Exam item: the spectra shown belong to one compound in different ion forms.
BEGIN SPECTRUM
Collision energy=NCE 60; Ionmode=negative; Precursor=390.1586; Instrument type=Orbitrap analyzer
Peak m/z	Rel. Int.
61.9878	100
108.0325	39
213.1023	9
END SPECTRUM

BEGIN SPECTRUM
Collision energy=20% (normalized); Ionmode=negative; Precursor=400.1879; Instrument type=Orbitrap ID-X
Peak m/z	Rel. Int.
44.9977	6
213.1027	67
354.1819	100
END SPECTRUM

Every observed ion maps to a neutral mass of 355.1892 from 390.1586 as [M+Cl]-, 355.1897 from 400.1879 as [M+HCOO]-.
formula: C20H25N3O3
fragments: from the [M+HCOO]- precursor, 354.1819 C20H24N3O3-; 213.1027 C13H13N2O-
smiles: C(=O)(Nc1ccc(Oc2cccc(C)c2C)nc1)NC1(C)CCOCC1
